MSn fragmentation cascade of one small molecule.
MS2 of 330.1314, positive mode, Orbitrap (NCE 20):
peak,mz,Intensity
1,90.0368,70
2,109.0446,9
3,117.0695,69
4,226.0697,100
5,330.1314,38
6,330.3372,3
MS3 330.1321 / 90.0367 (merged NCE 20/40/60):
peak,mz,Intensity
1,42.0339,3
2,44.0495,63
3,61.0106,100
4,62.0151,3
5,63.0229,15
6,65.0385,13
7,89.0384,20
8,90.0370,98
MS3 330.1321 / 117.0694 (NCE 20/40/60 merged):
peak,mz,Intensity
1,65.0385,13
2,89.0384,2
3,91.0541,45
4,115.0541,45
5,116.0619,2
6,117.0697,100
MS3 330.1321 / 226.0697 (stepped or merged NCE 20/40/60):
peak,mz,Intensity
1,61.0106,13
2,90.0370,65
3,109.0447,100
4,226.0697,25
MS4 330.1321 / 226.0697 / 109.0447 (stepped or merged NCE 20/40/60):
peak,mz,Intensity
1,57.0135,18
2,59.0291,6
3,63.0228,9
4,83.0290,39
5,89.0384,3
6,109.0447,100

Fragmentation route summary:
C19H21FNOS+, minus C16H13FO gives C3H8NS+
C19H21FNOS+, minus C10H12FNOS gives C9H9+
C19H21FNOS+, minus C8H8 gives C11H13FNOS+, minus C4H7NOS gives C7H6F+
How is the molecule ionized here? [M+H]+
What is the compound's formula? C19H20FNOS
SMILES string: O=C(Cc1ccc(F)cc1)N1CCSC(c2ccccc2)CC1
